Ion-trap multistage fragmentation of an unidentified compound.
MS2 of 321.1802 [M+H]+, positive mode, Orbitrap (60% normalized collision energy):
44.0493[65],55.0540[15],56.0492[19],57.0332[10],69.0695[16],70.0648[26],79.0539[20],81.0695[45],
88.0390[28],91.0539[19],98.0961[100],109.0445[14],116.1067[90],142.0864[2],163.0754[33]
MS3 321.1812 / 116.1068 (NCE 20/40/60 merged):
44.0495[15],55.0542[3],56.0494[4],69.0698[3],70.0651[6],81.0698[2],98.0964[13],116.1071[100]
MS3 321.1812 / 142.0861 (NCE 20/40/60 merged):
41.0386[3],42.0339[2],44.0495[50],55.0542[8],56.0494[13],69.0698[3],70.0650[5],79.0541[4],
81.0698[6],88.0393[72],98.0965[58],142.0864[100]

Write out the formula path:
C17H25N2O4+, minus C11H11NO3 gives C6H14NO+
C17H25N2O4+, minus C10H13NO2 gives C7H12NO2+
1. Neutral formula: C17H24N2O4
2. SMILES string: O=C(NCCc1ccc2c(c1)OCCO2)N1CCCC(CO)C1
